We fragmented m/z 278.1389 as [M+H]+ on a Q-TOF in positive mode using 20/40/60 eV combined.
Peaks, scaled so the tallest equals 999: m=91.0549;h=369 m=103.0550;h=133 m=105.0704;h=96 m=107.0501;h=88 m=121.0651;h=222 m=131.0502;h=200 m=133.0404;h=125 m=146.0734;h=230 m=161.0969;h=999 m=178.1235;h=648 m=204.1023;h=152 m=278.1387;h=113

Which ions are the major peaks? 178.1235 C11H16NO+, 161.0969 C11H13O+, 146.0734 C10H10O+, 121.0651 C8H9O+, 91.0549 C7H7+. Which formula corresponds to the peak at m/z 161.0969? C11H13O+. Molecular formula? C15H19NO4. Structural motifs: carboxylic acid; amide; methoxy; benzene ring. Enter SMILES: COc1ccccc1C1(CNC(=O)C(C)C(=O)O)CC1.
